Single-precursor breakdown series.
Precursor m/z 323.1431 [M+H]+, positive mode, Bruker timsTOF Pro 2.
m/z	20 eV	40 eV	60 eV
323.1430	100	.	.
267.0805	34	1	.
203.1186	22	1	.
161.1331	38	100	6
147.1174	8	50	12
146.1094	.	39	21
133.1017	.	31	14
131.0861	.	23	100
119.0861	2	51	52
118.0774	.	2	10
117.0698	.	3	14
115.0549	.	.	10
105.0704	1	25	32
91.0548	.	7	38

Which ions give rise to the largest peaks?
267.0805 C12H15N2O3S+; 161.1331 C12H17+; 147.1174 C11H15+; 146.1094 C11H14+; 105.0704 C8H9+
Suggest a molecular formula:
C16H22N2O3S
Proposed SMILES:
Cc1conc1NS(=O)(=O)c1c(C)cc(C(C)(C)C)cc1C
Molecule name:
4-tert-butyl-2,6-dimethyl-N-(4-methyl-1,2-oxazol-3-yl)benzene-1-sulfonamide
